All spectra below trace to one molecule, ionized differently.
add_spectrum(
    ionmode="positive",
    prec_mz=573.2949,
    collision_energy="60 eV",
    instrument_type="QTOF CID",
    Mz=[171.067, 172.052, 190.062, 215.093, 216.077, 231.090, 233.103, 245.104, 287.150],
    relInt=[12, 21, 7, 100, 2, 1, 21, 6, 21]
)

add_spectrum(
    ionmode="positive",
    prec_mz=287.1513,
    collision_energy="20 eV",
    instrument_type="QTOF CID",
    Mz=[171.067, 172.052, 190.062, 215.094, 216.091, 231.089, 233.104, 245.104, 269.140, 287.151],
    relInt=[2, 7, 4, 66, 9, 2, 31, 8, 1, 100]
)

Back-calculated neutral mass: 286.1438 from 573.2949 as [2M+H]+; 286.1440 from 287.1513 as [M+H]+.
Which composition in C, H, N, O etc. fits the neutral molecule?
C15H18N4O2
Fragment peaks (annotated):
from the [2M+H]+ precursor, 287.150 C15H19N4O2+; 233.103 C11H13N4O2+; 215.093 C11H11N4O+; 172.052 C9H6N3O+; 171.067 C9H7N4+
Give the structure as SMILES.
CC1CCOCCN1C(=O)c1ncn(-c2ccccc2)n1
